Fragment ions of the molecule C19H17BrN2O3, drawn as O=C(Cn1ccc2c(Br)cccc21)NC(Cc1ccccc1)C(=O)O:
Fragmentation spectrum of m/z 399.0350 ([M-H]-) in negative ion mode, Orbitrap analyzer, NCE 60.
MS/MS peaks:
78.918 | 100% / 193.959 | 32% / 147.044 | 25% / 41.998 | 23% [CNO-] / 164.070 | 12% /
72.008 | 8%
